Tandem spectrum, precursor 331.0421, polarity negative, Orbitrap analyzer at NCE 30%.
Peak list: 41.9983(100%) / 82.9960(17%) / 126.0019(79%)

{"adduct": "[M-H]-", "candidate_formulas": "C15H13ClN4OS (-1.5 ppm), C14H17ClO5S (+2.6 ppm), C18H6F2N4O (-4.8 ppm); 51 CHNOPSFCl formulas within 5 ppm", "formula": "C15H13ClN4OS", "fragments": "126.0019 C5H4NOS-, 82.9960 C4H3S-, 41.9983 CNO-", "groups": "amide, benzene ring, thiophene, aryl chloride", "smiles": "O=C(NCc1cn(Cc2ccccc2Cl)nn1)c1cccs1"}
